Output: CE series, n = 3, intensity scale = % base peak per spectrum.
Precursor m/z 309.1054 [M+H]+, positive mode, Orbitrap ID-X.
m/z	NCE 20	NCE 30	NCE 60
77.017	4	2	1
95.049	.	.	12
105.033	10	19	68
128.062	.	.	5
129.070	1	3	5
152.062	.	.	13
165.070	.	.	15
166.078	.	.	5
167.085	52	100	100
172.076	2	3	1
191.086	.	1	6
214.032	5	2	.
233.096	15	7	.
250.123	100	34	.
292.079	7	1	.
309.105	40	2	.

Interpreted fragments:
250.123 C17H16NO+, 233.096 C17H13O+, 105.033 C7H5O+
Give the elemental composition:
C18H16N2OS
Give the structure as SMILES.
CC1=C(C(=O)c2ccccc2)C(c2ccccc2)NC(=S)N1
